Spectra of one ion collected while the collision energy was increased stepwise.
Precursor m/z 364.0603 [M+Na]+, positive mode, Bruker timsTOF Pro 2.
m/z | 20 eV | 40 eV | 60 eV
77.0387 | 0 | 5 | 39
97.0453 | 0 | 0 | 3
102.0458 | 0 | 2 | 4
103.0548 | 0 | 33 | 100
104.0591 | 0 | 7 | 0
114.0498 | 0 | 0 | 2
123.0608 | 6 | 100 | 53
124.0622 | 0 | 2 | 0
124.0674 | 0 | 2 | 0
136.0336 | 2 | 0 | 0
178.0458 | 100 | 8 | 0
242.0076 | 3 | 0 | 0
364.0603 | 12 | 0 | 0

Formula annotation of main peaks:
123.0608 C8H8F+; 77.0387 C6H5+
Based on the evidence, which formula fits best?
C13H15F4NO3S
What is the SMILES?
CC(c1ccc(F)cc1)S(=O)(=O)CC(=O)N(C)CC(F)(F)F
Chemical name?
2-[1-(4-fluorophenyl)ethanesulfonyl]-N-methyl-N-(2,2,2-trifluoroethyl)acetamide
